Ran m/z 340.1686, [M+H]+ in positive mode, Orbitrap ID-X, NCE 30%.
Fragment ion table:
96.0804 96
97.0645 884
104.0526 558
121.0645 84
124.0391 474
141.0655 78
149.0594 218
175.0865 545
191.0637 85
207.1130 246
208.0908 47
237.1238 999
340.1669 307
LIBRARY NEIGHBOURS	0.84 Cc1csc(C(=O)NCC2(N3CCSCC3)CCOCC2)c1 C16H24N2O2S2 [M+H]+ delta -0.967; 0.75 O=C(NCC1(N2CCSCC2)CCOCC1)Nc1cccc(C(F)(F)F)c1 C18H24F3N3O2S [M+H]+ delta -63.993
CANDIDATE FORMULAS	C16H25N3O3S (-1.0 ppm), C24H21NO (-2.9 ppm), C9H22FN9O2S (+3.5 ppm), C16H23ClFN5 (-3.8 ppm); 20 CHNOPSFCl formulas within 5 ppm
FORMULA	C16H25N3O3S
GROUPS	amide, tertiary amine, thioether
SMILES	Cc1noc(C)c1C(=O)NCC1(N2CCSCC2)CCOCC1
